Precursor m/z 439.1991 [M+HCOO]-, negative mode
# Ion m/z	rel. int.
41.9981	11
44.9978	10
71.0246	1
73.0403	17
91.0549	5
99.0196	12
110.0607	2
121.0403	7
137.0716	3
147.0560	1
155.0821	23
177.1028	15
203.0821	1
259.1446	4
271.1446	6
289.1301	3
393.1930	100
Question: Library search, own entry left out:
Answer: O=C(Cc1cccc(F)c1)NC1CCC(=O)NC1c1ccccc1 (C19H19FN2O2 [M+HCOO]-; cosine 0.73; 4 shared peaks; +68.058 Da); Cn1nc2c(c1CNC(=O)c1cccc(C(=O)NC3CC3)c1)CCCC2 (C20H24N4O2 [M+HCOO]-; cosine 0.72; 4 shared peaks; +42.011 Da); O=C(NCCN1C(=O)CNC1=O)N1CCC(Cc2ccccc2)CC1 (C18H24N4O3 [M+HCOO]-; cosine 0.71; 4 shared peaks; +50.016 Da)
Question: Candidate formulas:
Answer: C16H31ClF4N2O2 (-0.3 ppm), C22H26N4O3 (+1.0 ppm), C22H34O2S2 (+2.2 ppm), C14H30F4N4O2S (-4.2 ppm), C17H35ClN4S2 (+4.4 ppm); 39 CHNOPSFCl formulas within 5 ppm
Question: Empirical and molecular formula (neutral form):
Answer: C22H26N4O3
Question: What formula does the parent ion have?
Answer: C23H27N4O5-
Question: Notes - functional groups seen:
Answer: amide; benzene ring; pyridine; piperidine
Question: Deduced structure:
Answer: O=C(CNC(=O)C1CCCN(C(=O)c2ccncc2)C1)NCCc1ccccc1
Question: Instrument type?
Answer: Orbitrap ID-X
Question: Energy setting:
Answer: merged NCE 15/20/60
